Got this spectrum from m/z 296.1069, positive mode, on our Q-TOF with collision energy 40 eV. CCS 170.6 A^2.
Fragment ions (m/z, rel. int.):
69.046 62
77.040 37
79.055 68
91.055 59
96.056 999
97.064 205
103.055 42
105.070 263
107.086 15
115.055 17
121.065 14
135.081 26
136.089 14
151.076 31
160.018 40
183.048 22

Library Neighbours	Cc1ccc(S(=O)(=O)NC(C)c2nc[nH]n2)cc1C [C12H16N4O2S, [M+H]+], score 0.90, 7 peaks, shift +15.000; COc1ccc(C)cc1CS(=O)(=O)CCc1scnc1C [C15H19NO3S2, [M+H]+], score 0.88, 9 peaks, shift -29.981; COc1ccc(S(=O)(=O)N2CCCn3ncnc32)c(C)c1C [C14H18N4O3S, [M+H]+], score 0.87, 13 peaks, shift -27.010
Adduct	[M+H]+
Candidate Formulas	C13H17N3O3S (+1.9 ppm), C10H15F6NO2 (-3.6 ppm), C8H18ClN7OS (+4.8 ppm); 34 CHNOPSFCl formulas within 10 ppm
Formula	C13H17N3O3S
Diagnostic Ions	77.040 = phenyl
Smiles	COc1c(C)cc(S(=O)(=O)Nc2ccnn2C)cc1C
